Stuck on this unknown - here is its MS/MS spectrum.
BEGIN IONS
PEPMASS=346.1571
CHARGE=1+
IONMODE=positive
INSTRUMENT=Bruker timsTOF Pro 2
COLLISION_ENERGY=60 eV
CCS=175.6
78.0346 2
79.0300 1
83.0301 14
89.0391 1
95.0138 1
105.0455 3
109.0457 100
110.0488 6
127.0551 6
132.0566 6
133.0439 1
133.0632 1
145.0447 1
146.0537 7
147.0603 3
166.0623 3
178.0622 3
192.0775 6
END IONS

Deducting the [M+H]+ adduct from the precursor gives 346.1571 - 1.0073 = 345.1498 Da.
Formula: C18H20FN3O3, +2.8 ppm, RDBE 10 (one of 59 candidates at 10 ppm).
Sub-formulas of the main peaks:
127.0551 C7H8FO+, loss of C11H13N3O2
109.0457 C7H6F+, loss of C11H15N3O3; fluorobenzyl
Fragmentation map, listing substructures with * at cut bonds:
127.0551 *OCc1ccccc1F
109.0457 *Cc1ccccc1F
The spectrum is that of methyl 6-[(3S)-3-[(2-fluorophenyl)methoxy]piperidin-1-yl]pyridazine-3-carboxylate, C18H20FN3O3, SMILES COC(=O)c1ccc(N2CCCC(OCc3ccccc3F)C2)nn1.
